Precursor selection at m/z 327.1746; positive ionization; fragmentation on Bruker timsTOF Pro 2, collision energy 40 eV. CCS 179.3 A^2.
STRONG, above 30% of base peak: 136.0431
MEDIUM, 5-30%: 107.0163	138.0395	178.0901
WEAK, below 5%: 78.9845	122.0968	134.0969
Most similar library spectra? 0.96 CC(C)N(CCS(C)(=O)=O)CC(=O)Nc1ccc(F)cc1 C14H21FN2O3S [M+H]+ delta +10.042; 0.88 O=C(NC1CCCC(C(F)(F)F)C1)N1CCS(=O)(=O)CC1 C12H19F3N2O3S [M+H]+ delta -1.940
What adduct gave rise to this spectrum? [M+H]+
What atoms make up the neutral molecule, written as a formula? C16H26N2O3S
What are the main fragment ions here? 178.0901 C7H16NO2S+; 136.0431 C4H10NO2S+; 122.0968 C8H12N+; 107.0163 C3H7O2S+; 78.9845 CH3O2S+
Putative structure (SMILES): CCc1cccc(NC(=O)CN(CCS(C)(=O)=O)C(C)C)c1
Any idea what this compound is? N-(3-ethylphenyl)-2-[(2-methanesulfonylethyl)(propan-2-yl)amino]acetamide
